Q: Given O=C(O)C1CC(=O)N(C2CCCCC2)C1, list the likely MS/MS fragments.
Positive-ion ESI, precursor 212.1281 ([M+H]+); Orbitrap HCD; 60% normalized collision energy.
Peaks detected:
# Strong (>30%)
55.0543 [C4H7+], 84.0445 [C4H6NO+]
# Medium (5-30%)
56.0496 [C3H6N+], 41.0387 [C3H5+], 83.0856 [C6H11+], 130.0502 [C5H8NO3+]
# Weak (<5%)
55.0179 [C3H3O+]
